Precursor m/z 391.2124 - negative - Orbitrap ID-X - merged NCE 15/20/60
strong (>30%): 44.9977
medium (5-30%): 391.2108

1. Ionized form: [M+HCOO]-
2. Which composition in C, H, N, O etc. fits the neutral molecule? C21H30O4
3. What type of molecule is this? Steroids and steroid derivatives / Hydroxysteroids
4. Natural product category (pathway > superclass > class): Terpenoids > Steroids > Pregnane steroids
5. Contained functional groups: ketone; alcohol; steroid-type tetracycle
6. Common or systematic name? Corticosterone
7. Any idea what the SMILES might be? O=C(CO)C1CCC2C3CCC4=CC(=O)CCC4(C)C3C(O)CC12C
8. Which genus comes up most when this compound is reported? Homo
